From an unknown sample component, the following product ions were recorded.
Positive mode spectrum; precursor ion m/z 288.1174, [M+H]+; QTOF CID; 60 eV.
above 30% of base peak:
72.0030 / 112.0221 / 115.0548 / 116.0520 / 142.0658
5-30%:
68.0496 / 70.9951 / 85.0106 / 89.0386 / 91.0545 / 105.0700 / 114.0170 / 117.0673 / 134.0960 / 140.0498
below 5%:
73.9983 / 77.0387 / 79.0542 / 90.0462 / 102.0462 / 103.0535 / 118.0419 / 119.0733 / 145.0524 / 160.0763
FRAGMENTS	142.0658 C10H8N+; 140.0498 C10H6N+; 134.0960 C9H12N+; 115.0548 C9H7+; 112.0221 C5H6NS+; 105.0700 C8H9+; 91.0545 C7H7+; 68.0496 C4H6N+
DIAGNOSTIC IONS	91.0545 = benzyl/tropylium, 77.0387 = phenyl
FORMULA	C15H17N3OS
GROUPS	urea; benzene ring; thiazole
SMILES	Cc1csc(CNC(=O)N2CCc3ccccc3C2)n1
